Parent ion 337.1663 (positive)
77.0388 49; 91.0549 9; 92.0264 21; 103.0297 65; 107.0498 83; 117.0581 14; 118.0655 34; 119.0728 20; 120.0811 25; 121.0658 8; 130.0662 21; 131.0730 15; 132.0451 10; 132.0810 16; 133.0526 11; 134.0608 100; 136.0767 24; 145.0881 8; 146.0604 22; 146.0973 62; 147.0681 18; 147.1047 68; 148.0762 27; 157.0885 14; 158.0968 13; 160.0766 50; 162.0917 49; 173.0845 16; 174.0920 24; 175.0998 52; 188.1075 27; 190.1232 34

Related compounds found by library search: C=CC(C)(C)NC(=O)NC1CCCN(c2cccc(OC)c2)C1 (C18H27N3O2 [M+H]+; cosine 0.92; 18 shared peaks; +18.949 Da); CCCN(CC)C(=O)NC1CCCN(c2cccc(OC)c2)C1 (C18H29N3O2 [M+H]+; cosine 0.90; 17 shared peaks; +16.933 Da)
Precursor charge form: [M+H]+
Candidate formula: C19H20N4O2
The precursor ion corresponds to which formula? C19H21N4O2+
Note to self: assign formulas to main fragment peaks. 147.1047 C10H13N+; 134.0608 C8H8NO+; 107.0498 C7H7O+
What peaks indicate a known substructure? 77.0388 = phenyl
Connectivity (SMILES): c1cc(OC)cc(N2CCCC(NC(=O)c3ccc(C#N)cn3)C2)c1
MS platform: Bruker timsTOF Pro 2
CE: 60 eV
Collision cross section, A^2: 191.9
